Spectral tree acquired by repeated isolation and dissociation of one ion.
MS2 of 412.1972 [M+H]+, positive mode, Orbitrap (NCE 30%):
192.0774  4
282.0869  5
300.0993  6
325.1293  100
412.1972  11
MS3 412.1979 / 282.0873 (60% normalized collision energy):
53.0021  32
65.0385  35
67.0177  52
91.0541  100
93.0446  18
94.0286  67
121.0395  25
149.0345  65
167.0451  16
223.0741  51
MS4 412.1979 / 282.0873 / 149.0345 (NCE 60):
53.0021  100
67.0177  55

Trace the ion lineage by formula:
C21H26N5O4+, minus C6H14N2O gives C15H12N3O3+, minus C8H7NO gives C7H5N2O2+
Q: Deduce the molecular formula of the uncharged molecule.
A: C21H25N5O4
Q: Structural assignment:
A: Cc1ccc(-n2c(=O)[nH]c3c(C(=O)NCCN4CCOCC4)cn(C)c3c2=O)cc1
